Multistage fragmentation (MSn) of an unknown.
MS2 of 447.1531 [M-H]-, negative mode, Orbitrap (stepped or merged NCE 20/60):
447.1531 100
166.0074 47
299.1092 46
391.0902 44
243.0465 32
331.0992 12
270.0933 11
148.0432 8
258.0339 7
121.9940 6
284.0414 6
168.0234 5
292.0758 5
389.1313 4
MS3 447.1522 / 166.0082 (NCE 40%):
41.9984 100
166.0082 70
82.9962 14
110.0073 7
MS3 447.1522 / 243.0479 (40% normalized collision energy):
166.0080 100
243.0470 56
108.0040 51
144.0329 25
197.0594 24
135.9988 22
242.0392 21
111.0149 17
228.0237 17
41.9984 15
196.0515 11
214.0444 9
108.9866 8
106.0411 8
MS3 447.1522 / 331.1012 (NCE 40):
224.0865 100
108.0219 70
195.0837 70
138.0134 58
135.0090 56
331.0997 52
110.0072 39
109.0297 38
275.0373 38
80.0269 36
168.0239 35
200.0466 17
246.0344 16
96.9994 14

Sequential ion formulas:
C21H27N4O3S2-, minus C15H23NO2S gives C6H4N3OS-
Predicted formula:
C21H28N4O3S2
Identify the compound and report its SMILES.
CC(C)(C)n1nc2c(c1NC(=O)c1ccc(S(=O)(=O)N3CCCCC3)cc1)CSC2
